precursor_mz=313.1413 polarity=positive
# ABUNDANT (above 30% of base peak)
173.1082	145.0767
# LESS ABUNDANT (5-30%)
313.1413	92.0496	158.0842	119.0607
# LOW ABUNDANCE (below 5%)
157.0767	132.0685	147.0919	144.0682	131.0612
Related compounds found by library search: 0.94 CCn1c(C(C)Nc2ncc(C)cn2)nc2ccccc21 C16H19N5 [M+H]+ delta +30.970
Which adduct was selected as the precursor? [M+H]+
Based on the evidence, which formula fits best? C15H16N6O2
Top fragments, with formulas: 173.1082 C11H13N2+, 158.0842 C10H10N2+, 145.0767 C9H9N2+
How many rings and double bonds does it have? 11
Annotated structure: CCn1c(C(C)Nc2ncc([N+](=O)[O-])cn2)nc2ccccc21
Instrument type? Bruker timsTOF Pro 2
Which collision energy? 20/40/60 eV combined
CCS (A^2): 173.6
